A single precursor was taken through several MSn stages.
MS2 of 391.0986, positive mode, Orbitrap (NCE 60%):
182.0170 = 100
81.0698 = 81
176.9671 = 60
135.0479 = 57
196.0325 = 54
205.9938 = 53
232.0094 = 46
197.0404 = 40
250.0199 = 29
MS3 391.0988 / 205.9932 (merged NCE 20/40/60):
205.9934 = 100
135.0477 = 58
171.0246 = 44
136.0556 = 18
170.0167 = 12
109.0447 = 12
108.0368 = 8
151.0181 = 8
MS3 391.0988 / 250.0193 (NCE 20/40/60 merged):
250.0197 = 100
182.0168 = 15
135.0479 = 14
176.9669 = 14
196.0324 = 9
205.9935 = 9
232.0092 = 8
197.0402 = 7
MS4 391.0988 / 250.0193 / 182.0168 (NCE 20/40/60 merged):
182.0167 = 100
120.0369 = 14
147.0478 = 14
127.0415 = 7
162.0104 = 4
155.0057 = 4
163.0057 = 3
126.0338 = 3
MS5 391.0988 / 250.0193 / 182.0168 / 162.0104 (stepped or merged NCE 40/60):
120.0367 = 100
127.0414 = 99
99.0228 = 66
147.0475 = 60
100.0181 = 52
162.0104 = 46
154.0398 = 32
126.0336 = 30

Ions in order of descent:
C17H22Cl2FN2O3+, minus C9H15NO3 gives C8H7Cl2FN+
C17H22Cl2FN2O3+, minus C7H11NO2 gives C10H11Cl2FNO+, minus CH5ClO gives C9H6ClFN+, minus FH gives C9H5ClN+
- Which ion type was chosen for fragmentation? [M+H]+
- What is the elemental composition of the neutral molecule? C17H21Cl2FN2O3
- Can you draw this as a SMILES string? O=C(NC1CCC(O)CC1)N1CCOC(c2cc(F)c(Cl)cc2Cl)C1
